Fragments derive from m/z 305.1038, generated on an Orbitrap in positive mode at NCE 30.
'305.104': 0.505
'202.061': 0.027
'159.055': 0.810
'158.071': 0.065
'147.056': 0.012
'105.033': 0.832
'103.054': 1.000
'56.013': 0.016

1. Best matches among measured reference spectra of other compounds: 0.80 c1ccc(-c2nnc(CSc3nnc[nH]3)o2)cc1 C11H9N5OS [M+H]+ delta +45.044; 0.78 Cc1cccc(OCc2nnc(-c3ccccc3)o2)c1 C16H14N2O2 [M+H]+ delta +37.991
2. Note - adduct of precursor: [M+H]+
3. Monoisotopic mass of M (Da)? 304.0960
4. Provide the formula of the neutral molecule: C17H12N4O2
5. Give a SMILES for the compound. O=c1c2ccccc2ncn1Cc1nnc(-c2ccccc2)o1
6. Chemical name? 3-[(5-phenyl-1,3,4-oxadiazol-2-yl)methyl]quinazolin-4(3H)-one
